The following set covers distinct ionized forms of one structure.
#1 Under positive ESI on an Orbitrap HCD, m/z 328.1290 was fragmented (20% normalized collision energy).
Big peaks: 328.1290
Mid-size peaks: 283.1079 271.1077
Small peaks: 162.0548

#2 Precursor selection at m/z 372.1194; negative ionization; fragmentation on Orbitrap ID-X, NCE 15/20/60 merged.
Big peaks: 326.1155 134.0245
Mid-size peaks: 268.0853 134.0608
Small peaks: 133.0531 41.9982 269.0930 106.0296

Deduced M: 327.1217 from 328.1290 as [M+H]+, 327.1212 from 372.1194 as [M+HCOO]-.
- Top-ranked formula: C17H17N3O4
- Annotate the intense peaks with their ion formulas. from the [M+H]+ precursor, 283.1079 C16H15N2O3+, 271.1077 C15H15N2O3+, 162.0548 C9H8NO2+
- Which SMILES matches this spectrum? NC(=O)COc1ccc(NC(=O)c2cc(C3CC3)[nH]c(=O)c2)cc1
